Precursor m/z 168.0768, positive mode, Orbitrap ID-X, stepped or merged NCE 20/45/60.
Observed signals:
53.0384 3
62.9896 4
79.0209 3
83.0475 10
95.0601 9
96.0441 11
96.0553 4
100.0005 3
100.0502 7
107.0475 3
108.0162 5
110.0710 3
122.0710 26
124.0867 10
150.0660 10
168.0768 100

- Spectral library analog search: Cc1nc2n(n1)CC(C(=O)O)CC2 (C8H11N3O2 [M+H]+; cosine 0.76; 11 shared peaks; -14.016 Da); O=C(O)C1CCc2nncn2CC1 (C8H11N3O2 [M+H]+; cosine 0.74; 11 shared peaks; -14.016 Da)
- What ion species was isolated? [M+H]+
- Candidate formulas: C7H9N3O2 (+0.3 ppm)
- Which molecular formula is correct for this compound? C7H9N3O2
- Precursor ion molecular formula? C7H10N3O2+
- What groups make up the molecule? carboxylic acid
- Propose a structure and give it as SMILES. O=C(O)C1CCc2nncn2C1
